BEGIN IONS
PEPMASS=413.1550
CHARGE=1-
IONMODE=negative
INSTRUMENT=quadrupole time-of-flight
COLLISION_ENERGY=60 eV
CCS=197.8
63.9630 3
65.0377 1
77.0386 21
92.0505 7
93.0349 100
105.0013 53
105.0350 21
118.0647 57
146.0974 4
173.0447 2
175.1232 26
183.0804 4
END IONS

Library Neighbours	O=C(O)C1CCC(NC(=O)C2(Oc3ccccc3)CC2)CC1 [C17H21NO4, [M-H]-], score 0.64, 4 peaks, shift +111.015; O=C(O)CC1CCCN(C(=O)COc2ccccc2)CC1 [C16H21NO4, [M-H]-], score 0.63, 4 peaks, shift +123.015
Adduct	[M-H]-
Formula	C22H26N2O4S
Fragments	118.0647 C8H8N-, 105.0013 C3H5O2S-, 93.0349 C6H5O-
Smiles	O=C(NC1CCN(S(=O)(=O)C2CC2)CC1)C(Oc1ccccc1)c1ccccc1
